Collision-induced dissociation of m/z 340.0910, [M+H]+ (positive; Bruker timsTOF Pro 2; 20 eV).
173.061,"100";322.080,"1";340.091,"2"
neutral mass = 339.0831
formula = C15H12F3N3O3
name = 5-ethyl-N-{[5-(trifluoromethyl)-1,2,4-oxadiazol-3-yl]methyl}-1-benzofuran-3-carboxamide
smiles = c1cc2occ(C(=O)NCc3noc(C(F)(F)F)n3)c2cc1CC
